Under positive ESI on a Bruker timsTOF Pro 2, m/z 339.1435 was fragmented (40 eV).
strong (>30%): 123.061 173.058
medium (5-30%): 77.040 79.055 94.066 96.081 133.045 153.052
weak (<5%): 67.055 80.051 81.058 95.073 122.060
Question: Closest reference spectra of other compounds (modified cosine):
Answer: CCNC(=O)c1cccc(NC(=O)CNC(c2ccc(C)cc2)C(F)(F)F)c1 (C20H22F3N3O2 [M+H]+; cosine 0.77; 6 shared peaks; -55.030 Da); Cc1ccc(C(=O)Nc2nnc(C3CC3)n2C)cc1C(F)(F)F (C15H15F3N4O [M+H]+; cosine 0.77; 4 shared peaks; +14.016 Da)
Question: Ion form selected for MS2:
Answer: [M+H]+
Question: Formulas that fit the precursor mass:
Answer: C11H15FN10O2 (-0.4 ppm), C16H17F3N4O (+2.3 ppm), C14H22N6S2 (+4.4 ppm), C11H23F4N2O3P (-6.0 ppm); 56 CHNOPSFCl formulas within 10 ppm
Question: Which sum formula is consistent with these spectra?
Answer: C16H17F3N4O
Question: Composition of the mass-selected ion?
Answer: C16H18F3N4O+
Question: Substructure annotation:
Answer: amide, benzene ring, trifluoromethyl
Question: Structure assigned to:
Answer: N-[2,2,2-trifluoro-1-(3-methylphenyl)ethyl]-4,5,6,7-tetrahydro-1H-1,2,3-benzotriazole-5-carboxamide
Question: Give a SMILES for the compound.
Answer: Cc1cccc(C(NC(=O)C2CCc3[nH]nnc3C2)C(F)(F)F)c1
